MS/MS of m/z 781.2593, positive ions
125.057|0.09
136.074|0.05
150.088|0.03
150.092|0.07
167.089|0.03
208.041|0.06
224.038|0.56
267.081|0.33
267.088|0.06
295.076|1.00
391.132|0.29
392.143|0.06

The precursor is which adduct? [2M+H]+
Neutral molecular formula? C19H22N2O5S
What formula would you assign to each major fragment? 391.132 C19H23N2O5S+; 224.038 C10H10NO3S+; 150.092 C9H12NO+; 136.074 C8H10NO+
Which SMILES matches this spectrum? c12ccc(S(=O)(=O)N3CCOCC3c3ccc(C)o3)cc1CCCC(=O)N2
Instrument: Bruker timsTOF Pro 2
Energy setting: 40 eV
